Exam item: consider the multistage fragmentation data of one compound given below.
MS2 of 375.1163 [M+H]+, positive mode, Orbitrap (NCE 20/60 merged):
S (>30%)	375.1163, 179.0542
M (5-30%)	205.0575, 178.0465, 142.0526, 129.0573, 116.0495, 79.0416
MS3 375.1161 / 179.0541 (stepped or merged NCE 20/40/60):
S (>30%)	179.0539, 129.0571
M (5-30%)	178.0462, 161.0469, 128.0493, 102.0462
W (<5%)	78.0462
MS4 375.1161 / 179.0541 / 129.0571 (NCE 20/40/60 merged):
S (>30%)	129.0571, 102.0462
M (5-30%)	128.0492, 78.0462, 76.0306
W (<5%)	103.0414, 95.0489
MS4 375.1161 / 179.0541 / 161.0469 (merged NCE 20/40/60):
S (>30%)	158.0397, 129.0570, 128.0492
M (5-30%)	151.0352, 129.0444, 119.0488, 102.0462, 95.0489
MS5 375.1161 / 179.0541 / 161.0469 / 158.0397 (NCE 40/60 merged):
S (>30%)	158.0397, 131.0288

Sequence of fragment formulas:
C20H13F2N6+, minus C10H6N5 gives C10H7F2N+, minus CF2 gives C9H7N+
Q: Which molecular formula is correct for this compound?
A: C20H12F2N6
Q: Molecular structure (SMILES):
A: FC(F)(c1ccc2ncccc2c1)c1nnc2ccc(-c3ccncc3)nn12
